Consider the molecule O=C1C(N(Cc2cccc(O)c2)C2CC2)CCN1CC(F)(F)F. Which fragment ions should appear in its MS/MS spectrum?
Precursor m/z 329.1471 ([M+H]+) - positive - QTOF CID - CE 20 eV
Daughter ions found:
77.0394: 3
107.0497: 100
147.0812: 62
221.0906: 11 C9H12F3N2O+
329.1479: 49 C16H20F3N2O2+
